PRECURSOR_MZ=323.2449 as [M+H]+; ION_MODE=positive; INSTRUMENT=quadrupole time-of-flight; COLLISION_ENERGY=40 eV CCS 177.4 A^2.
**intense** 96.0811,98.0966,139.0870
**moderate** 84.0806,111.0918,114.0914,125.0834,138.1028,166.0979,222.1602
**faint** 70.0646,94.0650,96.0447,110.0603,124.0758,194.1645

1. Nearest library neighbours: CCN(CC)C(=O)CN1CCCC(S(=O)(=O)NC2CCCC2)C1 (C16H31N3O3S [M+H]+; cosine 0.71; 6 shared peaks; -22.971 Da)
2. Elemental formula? C17H30N4O2
3. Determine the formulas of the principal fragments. 139.0870 C7H11N2O+, 98.0966 C6H12N+, 96.0811 C6H10N+
4. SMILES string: CC(C)Cc1noc(CN2CCCC2CN2CCCC2CO)n1
